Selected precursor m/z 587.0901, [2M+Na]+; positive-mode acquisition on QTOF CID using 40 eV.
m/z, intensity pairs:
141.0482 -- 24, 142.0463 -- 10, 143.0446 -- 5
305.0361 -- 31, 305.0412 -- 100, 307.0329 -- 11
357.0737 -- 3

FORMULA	C12H14N2O2S2
PRECURSOR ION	C24H28N4NaO4S4+
FRAGMENTS	141.0482 C6H9N2S+
GROUPS	sulfone, benzene ring, thiazole
SMILES	CN(C)c1nc(CS(=O)(=O)c2ccccc2)cs1
NAME	4-[(benzenesulfonyl)methyl]-N,N-dimethyl-1,3-thiazol-2-amine
